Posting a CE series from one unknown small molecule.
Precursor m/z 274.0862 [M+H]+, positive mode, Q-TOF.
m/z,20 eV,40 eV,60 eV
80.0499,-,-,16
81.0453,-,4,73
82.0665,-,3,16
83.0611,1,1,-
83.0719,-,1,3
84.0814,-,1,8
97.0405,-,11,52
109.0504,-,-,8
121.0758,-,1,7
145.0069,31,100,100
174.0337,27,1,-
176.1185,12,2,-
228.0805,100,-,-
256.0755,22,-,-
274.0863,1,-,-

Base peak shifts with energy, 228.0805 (C9H14N3O2S+) first, then 145.0069 (C4H5N2O2S+) at the top of the ramp.
Give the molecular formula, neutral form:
C10H15N3O4S
Which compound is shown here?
1-[(1-methyl-1H-pyrazol-4-yl)sulfonyl]piperidine-3-carboxylic acid
Structural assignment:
C1CCN(S(=O)(=O)c2cnn(C)c2)CC1C(=O)O
